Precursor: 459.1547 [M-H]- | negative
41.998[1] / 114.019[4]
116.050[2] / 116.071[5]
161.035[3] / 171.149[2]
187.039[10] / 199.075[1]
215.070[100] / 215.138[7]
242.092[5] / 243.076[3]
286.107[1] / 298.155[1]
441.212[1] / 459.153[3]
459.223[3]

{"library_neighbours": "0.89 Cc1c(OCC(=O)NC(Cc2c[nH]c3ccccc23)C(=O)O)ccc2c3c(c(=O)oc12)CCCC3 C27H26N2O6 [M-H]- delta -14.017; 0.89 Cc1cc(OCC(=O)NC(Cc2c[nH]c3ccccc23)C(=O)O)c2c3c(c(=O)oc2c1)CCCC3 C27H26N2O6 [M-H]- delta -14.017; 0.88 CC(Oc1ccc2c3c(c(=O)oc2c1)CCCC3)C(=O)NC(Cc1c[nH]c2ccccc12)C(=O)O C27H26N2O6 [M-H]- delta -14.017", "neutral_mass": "460.1634", "formula": "C26H24N2O6", "smiles": "C(Cc1c[nH]c2ccccc12)(NC(=O)COc1ccc2c3c(c(=O)oc2c1)CCCC3)C(=O)O", "instrument": "Orbitrap ID-X", "collision_energy": "merged NCE 20/30/60"}
